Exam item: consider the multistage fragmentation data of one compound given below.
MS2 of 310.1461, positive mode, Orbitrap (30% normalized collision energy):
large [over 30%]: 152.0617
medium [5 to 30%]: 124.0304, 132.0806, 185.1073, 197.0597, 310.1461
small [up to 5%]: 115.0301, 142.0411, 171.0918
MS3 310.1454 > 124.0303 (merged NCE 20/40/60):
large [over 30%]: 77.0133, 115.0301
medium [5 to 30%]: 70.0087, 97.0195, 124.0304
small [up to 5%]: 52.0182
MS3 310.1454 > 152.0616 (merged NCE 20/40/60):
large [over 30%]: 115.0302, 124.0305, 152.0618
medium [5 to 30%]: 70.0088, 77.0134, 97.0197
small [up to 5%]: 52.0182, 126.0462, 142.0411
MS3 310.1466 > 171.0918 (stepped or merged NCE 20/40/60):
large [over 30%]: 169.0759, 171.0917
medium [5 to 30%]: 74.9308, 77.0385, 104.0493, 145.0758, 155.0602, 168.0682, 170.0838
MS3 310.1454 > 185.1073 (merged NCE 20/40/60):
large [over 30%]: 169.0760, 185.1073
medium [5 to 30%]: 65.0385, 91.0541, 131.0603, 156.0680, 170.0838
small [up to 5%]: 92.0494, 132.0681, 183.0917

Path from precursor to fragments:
C17H17FN5+ -(C12H14N2)-> C5H3FN3+
C17H17FN5+ -(C10H10N2)-> C7H7FN3+
C17H17FN5+ -(C6H6FN3)-> C11H11N2+
C17H17FN5+ -(C5H4FN3)-> C12H13N2+
{"adduct": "[M+H]+", "formula": "C17H16FN5", "smiles": "Fc1cnc(N2CC(n3c(C4CC4)nc4ccccc43)C2)nc1"}
